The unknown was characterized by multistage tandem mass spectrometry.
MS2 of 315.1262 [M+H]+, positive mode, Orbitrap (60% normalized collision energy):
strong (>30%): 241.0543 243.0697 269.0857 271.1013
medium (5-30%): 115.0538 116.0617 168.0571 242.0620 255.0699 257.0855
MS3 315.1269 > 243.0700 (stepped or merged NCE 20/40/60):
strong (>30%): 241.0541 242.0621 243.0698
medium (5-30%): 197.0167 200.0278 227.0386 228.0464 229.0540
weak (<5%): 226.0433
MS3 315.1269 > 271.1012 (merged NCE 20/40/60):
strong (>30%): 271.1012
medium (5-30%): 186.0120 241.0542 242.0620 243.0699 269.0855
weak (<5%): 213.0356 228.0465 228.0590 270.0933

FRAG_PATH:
C16H19N4OS+ -(C4H8O)-> C12H11N4S+
C16H19N4OS+ -(C2H4O)-> C14H15N4S+
What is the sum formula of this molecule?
C16H18N4OS
Propose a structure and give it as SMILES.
O1CCN(c2nc3sc(C#N)c(N)c3c3c2CCCC3)CC1
